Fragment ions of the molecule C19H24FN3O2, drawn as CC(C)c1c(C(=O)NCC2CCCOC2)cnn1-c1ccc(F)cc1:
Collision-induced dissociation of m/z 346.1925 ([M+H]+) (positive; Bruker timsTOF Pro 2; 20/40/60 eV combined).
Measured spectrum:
<pre>
- 231.0933:100
- 346.1930:16
- 215.0621:16
- 205.1140:7
- 187.0671:6
- 203.0988:4
- 122.0402:4
- 162.0694:4
- 163.0679:3
- 161.0593:3
- 148.0556:2
- 175.0689:2
</pre>
CCS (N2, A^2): 187.3
